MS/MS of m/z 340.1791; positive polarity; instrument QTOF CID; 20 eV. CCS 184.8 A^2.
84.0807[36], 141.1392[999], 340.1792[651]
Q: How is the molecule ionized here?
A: [M+H]+
Q: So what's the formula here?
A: C17H26ClN3O2
Q: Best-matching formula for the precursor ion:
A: C17H27ClN3O2+
Q: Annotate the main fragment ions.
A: 141.1392 C8H17N2+, 84.0807 C5H10N+
Q: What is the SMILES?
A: CCN1CCN(C(C)C(=O)Nc2cc(C)c(Cl)cc2OC)CC1
